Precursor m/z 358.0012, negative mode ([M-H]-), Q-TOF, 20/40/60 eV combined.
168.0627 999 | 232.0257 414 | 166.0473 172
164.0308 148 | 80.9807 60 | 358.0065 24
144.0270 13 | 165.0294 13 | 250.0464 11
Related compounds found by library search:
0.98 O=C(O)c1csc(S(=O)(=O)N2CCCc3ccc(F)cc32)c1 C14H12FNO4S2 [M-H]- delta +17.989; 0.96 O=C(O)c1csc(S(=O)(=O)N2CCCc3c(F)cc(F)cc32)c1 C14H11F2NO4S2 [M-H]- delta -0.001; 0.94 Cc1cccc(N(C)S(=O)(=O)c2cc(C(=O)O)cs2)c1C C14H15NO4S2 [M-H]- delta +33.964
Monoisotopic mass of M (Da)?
359.0098
Formula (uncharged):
C14H11F2NO4S2
Substructure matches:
carboxylic acid, aniline nitrogen, sulfonamide, benzene ring, thiophene, aryl fluoride
Structure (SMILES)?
O=C(O)c1csc(S(=O)(=O)N2CCCc3cc(F)c(F)cc32)c1
